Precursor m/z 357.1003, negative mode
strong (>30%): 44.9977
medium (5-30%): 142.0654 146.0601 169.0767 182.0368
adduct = [M+HCOO]-
candidate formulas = C10H21ClN4O3S (-0.6 ppm), C13H17ClF4N2 (+1.5 ppm), C18H17ClN2O (-2.7 ppm); 27 CHNOPSFCl formulas within 5 ppm
formula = C18H17ClN2O
fragments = 182.0368 C9H9ClNO-; 169.0767 C11H9N2-; 142.0654 C10H8N-
smiles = O=C(CCc1ccc2cc[nH]c2c1)NCc1cccc(Cl)c1
name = N-[(3-CHLOROPHENYL)METHYL]-3-(1H-INDOL-6-YL)PROPANAMIDE
instrument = Orbitrap ID-X
collision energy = 60% (normalized)
